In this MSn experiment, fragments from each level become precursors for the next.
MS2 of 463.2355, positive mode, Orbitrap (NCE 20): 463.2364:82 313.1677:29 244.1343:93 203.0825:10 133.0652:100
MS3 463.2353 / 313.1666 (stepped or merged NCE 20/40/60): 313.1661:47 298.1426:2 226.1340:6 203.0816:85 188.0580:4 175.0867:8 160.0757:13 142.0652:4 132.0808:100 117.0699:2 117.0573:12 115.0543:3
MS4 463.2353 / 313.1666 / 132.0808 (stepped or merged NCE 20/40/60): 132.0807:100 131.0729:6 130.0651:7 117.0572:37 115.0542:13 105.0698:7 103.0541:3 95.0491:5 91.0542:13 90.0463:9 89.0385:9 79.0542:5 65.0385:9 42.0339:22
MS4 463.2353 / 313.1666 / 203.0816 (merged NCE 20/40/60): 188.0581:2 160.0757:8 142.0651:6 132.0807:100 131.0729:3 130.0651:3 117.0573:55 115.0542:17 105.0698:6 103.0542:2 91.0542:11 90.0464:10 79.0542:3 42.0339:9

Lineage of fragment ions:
C26H31N4O4+, minus C9H10O2 gives C17H21N4O2+, minus C8H11N3O2 gives C9H10N+
C26H31N4O4+, minus C9H10O2 gives C17H21N4O2+, minus C6H10N2 gives C11H11N2O2+
1. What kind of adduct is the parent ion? [M+H]+
2. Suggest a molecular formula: C26H30N4O4
3. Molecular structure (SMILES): Cc1cc(C)cc(C(=O)N2CCCC(C(=O)NCc3cccc(C4(C)NC(=O)NC4=O)c3)C2)c1
